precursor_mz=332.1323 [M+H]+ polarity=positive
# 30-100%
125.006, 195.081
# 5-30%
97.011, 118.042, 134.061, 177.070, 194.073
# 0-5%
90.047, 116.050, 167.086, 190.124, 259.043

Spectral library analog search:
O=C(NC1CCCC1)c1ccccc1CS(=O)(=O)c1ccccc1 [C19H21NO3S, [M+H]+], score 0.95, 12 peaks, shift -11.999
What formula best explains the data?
C18H21NO3S
Major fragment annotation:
134.061 C8H8NO+; 125.006 C6H5OS+; 97.011 C5H5S+
Substructure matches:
amide; sulfone; benzene ring
What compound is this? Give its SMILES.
CC(C)CNC(=O)c1ccccc1CS(=O)(=O)c1ccccc1
Instrument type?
Bruker timsTOF Pro 2
Energy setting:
40 eV
CCS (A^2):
175.7
